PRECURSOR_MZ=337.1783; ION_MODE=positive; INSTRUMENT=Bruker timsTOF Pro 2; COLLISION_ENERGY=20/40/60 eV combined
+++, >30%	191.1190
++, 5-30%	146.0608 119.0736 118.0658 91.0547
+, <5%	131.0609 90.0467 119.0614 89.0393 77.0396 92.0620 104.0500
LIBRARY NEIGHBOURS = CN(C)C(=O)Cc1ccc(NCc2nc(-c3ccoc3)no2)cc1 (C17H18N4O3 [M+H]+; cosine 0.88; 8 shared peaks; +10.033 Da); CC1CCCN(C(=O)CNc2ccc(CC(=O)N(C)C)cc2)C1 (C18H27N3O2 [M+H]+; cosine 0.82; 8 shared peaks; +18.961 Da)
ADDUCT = [M+H]+
NEUTRAL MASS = 336.1699
FORMULA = C18H20N6O
FRAGMENTS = 191.1190 C11H15N2O+, 146.0608 C9H8NO+, 119.0736 C8H9N+
SMILES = CN(C)C(=O)Cc1ccc(NCc2nnnn2-c2ccccc2)cc1
